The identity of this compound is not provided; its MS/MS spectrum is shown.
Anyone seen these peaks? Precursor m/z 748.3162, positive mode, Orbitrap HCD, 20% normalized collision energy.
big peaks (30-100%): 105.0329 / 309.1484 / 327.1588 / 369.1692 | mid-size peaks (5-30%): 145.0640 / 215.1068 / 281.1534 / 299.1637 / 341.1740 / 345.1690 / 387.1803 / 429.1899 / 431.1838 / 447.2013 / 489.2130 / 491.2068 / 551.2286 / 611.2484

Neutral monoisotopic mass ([M+NH4]+): 748.3162 - 18.0338 = 730.2824 Da
Note: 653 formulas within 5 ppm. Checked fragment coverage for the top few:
C38H47FO11S +0.1 ppm, 100%
C40H44F2N4O3S2 +0.1 ppm, 100%
C42H42N4O6S -0.2 ppm, 100%
C37H46O15 -1.8 ppm, 100%
Equal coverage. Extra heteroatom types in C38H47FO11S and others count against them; C37H46O15 stands (-1.8 ppm, RDBE 15).
Formulas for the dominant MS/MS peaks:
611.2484 C33H39O11+, loss of C4H11NO4
551.2286 C31H35O9+, loss of C6H15NO6
489.2130 C26H33O9+, loss of C11H17NO6
105.0329 C7H5O+, loss of C30H45NO14; benzoyl
Candidate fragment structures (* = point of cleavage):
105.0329 *C(=O)c1ccccc1
It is Kansuinin A, C37H46O15; SMILES string C=C1C(OC(C)=O)C(OC(=O)c2ccccc2)C(OC(C)=O)C(C)(C)C2OC(O)(C(C)C2=O)C2(OC(C)=O)CC(C)C(OC(C)=O)C2C1OC(C)=O.
Chiral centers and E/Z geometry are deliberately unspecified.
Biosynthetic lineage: Terpenoids > Diterpenoids
